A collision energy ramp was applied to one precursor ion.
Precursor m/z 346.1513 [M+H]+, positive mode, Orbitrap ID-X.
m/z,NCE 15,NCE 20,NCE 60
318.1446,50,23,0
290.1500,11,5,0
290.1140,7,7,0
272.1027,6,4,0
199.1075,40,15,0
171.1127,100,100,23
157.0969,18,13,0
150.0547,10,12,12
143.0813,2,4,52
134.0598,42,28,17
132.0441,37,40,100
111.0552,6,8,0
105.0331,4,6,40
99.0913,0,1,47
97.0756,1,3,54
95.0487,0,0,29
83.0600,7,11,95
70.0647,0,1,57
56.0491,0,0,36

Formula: C16H19N5O4
Smiles: CCOC(=O)N1CCN(C(=O)Cn2nnc3ccccc3c2=O)CC1
